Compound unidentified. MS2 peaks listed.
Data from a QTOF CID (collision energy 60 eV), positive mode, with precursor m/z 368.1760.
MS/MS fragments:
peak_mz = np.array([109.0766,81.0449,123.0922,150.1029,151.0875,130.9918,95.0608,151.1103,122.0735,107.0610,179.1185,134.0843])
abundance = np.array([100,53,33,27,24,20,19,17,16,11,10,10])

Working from [M+H]+: M = 368.1760 - 1.0073 = 367.1687 Da.
Against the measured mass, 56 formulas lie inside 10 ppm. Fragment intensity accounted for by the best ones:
C16H23ClFN7 -0.1 ppm, 100%
C16H22F5N3O +1.1 ppm, 100%
C16H25N5O3S +2.5 ppm, 100%
Although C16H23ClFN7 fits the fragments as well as C16H25N5O3S does, the formula is C16H25N5O3S (+2.5 ppm, RDBE 7).
Going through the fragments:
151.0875 C8H11N2O+, loss of C8H15N3O2S
150.1029 C8H12N3+, loss of C8H14N2O3S
123.0922 C7H11N2+, loss of C9H15N3O3S
109.0766 C6H9N2+, loss of C10H17N3O3S
81.0449 C4H5N2+, loss of C12H21N3O3S
Give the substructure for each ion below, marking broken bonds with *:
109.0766 *c1cn(C(C)C)cn1
81.0449 *Cn1cc(*)cn1
Match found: C16H25N5O3S / c1c(C2OCCCC2NS(=O)(=O)c2cn(C(C)C)cn2)cnn1CC
